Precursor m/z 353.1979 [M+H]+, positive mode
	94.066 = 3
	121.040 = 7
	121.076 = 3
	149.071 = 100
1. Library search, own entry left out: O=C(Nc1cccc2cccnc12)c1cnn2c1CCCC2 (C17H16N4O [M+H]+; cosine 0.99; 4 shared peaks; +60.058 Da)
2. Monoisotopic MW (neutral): 352.1899
3. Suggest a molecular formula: C20H24N4O2
4. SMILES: c1cc(C)c(NC(=O)c2cnn3c2CCCC3)cc1C(=O)NCC1CC1
5. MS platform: Bruker timsTOF Pro 2
6. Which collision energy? 60 eV
7. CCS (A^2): 196.3
